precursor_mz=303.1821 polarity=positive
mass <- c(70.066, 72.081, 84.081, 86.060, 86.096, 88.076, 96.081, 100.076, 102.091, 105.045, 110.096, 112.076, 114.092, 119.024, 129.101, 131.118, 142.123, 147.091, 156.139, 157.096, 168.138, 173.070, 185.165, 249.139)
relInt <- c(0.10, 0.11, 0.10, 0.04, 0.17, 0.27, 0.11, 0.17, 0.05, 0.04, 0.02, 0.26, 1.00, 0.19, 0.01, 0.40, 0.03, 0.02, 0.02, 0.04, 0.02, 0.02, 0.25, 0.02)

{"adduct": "[M+H]+", "formula": "C16H22N4O2", "smiles": "CN1CCOC(CN(CC2CC2)C(=O)c2cc(C#N)c[nH]2)C1", "name": "4-cyano-N-(cyclopropylmethyl)-N-[(4-methylmorpholin-2-yl)methyl]-1H-pyrrole-2-carboxamide", "instrument": "Bruker timsTOF Pro 2", "collision_energy": "40 eV", "ccs": "184.0"}
